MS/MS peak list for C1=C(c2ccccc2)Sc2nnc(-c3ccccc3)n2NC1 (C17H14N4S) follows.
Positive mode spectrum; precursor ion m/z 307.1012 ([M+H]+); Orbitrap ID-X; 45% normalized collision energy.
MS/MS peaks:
77.038:39 (C6H5+);
95.049:24;
103.054:20 (C8H7+);
104.049:35;
105.044:11;
115.054:63 (C9H7+);
119.060:5;
120.068:5;
121.010:9;
129.044:7 (C8H5N2+);
130.065:100 (C9H8N+);
146.071:14 (C8H8N3+);
162.037:25 (C9H8NS+);
177.036:15 (C8H7N3S+);
178.043:57 (C8H8N3S+);
187.032:4;
205.054:12 (C9H9N4S+);
278.075:7 (C16H12N3S+);
290.075:11 (C17H12N3S+);
307.101:12 (C17H15N4S+)
